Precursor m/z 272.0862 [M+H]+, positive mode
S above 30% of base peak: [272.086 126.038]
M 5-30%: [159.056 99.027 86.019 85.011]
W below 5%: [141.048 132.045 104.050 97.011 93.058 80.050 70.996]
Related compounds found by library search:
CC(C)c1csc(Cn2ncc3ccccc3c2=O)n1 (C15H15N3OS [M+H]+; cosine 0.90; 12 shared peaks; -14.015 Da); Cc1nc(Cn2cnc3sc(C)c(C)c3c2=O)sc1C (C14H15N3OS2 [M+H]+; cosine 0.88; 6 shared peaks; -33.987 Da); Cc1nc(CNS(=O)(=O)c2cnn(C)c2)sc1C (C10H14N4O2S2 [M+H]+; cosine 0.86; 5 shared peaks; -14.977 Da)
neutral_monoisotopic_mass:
271.0779
Which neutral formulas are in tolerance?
C19H10FN (-3.0 ppm), C14H13N3OS (+3.7 ppm), C8H15F2N3O3S (-4.8 ppm), C11H17N3OS2 (-8.8 ppm), C7H14FN3O7 (-9.8 ppm); 28 CHNOPSFCl formulas within 10 ppm
State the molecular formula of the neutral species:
C14H13N3OS
Formula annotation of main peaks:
159.056 C9H7N2O+, 126.038 C6H8NS+
Structure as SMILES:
C(c1nc(CC)cs1)n1ncc2ccccc2c1=O
Which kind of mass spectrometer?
Bruker timsTOF Pro 2
CE:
20/40/60 eV combined
